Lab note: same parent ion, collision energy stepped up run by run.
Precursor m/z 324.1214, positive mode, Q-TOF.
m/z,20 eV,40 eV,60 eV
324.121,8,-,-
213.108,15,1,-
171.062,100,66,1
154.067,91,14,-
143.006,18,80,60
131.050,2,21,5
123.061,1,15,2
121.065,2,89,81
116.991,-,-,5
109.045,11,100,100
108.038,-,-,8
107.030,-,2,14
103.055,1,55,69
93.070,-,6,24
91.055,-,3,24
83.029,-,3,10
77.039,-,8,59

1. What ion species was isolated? [M+H]+
2. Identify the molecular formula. C17H16F3NO2
3. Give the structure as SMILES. CC(NC(=O)Cc1cccc(F)c1)c1cccc(OC(F)F)c1
4. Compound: N-{1-[3-(difluoromethoxy)phenyl]ethyl}-2-(3-fluorophenyl)acetamide
